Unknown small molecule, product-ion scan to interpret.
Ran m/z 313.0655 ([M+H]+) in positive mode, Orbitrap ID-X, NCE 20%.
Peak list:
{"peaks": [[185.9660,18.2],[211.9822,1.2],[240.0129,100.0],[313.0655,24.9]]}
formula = C12H17BrN4O
smiles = CC(=O)N(C)C1CCN(c2ncc(Br)cn2)CC1
